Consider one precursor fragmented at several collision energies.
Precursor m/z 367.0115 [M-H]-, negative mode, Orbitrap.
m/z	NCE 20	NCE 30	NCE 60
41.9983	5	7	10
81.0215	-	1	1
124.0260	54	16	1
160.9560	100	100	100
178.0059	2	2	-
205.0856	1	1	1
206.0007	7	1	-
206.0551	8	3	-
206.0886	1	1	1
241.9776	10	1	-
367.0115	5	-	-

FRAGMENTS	241.9776 C10H6Cl2NO2-, 160.9560 C6H3Cl2O-, 124.0260 C3H2N5O-
FORMULA	C13H10Cl2N6O3
SMILES	O=C(NCc1nn[nH]n1)c1cc(COc2c(Cl)cccc2Cl)on1
